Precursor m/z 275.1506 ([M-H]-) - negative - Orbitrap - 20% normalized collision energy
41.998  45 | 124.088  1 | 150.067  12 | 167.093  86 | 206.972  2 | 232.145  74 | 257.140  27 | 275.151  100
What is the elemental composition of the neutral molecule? C14H20N4O2
Formula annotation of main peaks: 232.145 C13H18N3O-, 167.093 C7H11N4O-, 41.998 CNO-
Substructure-indicative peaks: 41.998 = cyanate
Structure, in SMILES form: CC#CCCCC(=O)Nc1c(C(N)=O)n[nH]c1C(C)C
